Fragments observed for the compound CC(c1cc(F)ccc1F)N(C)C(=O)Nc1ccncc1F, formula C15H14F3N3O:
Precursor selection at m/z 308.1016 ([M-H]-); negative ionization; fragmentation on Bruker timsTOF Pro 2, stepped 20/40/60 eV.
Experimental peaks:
Less abundant, 5-30%:
137.0151 191.0640 253.0646 268.0896 273.0720
Abundant, >30%:
93.0149 111.0370 113.0215 211.0675 260.1013 288.0948 308.1016
